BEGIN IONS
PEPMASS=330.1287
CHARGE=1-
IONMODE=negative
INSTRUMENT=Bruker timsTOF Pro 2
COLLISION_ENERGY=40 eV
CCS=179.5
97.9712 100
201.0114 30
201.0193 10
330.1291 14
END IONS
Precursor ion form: [M-H]-
Q: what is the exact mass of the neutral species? 331.1354
Possible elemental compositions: C17H21N3O2S (+1.6 ppm), C14H19F6NO (-3.3 ppm), C12H19F2N7S (-9.3 ppm); 52 CHNOPSFCl formulas within 10 ppm
Formula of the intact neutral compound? C17H21N3O2S
Give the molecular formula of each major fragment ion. 201.0114 C10H5N2OS-
RDBE: 9
Q: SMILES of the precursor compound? CN(CC1CCCOC1)C(=O)Nc1csnc1-c1ccccc1
